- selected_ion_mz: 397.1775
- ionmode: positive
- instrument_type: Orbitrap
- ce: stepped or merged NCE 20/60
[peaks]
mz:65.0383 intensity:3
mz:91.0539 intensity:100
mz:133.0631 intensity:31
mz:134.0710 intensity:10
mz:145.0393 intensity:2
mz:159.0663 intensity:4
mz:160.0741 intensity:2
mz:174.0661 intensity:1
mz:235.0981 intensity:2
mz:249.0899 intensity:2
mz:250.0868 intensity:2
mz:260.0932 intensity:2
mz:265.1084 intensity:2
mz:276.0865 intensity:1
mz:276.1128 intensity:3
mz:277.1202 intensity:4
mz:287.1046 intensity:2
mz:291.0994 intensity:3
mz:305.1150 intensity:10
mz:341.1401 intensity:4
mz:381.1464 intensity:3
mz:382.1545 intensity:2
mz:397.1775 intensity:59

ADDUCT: [M+H]+
NEUTRAL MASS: 396.1699
FRAGMENTS: 305.1150 C16H13N6O+; 133.0631 C7H7N3+; 91.0539 C7H7+
FORMULA: C23H20N6O
CLASS: Diazanaphthalenes / Benzodiazines
GROUPS: methoxy, benzene ring, imidazole, pyrimidine
SMILES: COc1cccc2c(NCc3ccccc3)nc(-n3c(N)nc4ccccc43)nc12
